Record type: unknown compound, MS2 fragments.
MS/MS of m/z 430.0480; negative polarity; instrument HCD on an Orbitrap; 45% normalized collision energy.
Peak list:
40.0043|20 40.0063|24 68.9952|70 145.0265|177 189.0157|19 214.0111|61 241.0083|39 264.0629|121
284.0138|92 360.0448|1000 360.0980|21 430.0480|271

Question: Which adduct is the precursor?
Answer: [M-H]-
Question: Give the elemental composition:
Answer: C17H10F9NO2
Question: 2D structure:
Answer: O=C(Nc1ccc(C(O)(C(F)(F)F)C(F)(F)F)cc1)c1ccc(C(F)(F)F)cc1
